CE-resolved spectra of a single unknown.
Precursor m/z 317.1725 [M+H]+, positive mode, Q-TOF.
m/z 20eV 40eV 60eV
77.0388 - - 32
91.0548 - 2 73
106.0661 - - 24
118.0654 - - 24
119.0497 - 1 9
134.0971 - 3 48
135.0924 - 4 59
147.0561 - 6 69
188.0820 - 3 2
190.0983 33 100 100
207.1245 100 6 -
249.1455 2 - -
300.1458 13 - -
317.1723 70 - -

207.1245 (C10H15N4O+) is most intense at low collision energy but is overtaken by 190.0983 (C10H12N3O+) at high collision energy.
1. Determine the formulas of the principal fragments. 300.1458 C15H18N5O2+; 207.1245 C10H15N4O+; 190.0983 C10H12N3O+; 147.0561 C8H7N2O+; 135.0924 C8H11N2+; 118.0654 C8H8N+; 106.0661 C7H8N+; 77.0388 C6H5+
2. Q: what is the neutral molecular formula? C15H20N6O2
3. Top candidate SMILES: NC(=O)c1cc(C2CCCN(Cc3noc(C4CC4)n3)C2)n[nH]1
